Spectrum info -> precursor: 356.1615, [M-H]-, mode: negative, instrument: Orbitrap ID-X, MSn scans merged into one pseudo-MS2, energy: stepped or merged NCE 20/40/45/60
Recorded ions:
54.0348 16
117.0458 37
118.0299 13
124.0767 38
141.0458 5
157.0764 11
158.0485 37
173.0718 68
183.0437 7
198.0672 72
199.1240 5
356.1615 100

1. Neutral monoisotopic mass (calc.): 357.1689
2. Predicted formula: C19H23N3O4
3. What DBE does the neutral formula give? 10
4. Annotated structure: C1CC(NC(=O)c2cn(C)nc2-c2ccccc2OC)CCC1C(=O)O
